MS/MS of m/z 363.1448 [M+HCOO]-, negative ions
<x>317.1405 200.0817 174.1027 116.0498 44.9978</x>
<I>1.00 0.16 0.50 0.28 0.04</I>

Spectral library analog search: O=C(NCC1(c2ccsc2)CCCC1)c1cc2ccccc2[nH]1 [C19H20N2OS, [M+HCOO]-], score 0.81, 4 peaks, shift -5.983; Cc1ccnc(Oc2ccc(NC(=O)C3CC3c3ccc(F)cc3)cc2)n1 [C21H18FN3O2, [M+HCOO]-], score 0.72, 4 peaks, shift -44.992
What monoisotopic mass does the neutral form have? 318.1481
Formulas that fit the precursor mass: C9H24FN4O5P (-0.7 ppm), C9H16F2N10O (-3.3 ppm), C19H23FOS (+3.9 ppm), C19H18N4O (-4.6 ppm); 22 CHNOPSFCl formulas within 5 ppm
What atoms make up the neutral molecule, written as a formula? C19H18N4O
Main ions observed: 200.0817 C11H10N3O-; 174.1027 C10H12N3-; 116.0498 C8H6N-
Which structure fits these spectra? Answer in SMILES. c1(C(C)C)nc2ccc(NC(=O)c3cccc4[nH]ccc34)cc2[nH]1
Can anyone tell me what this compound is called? EiM08-38465
MS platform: Orbitrap ID-X
Which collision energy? stepped or merged NCE 15/20/60
